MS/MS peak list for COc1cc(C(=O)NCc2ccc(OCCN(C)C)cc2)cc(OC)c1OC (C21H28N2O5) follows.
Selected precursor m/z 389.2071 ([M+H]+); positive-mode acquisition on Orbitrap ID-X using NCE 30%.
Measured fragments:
- Dominant [over 30%]: 72.0805 [C4H10N+]
- Intermediate [5 to 30%]: 166.1225 [C10H16NO+],195.0651 [C10H11O4+]
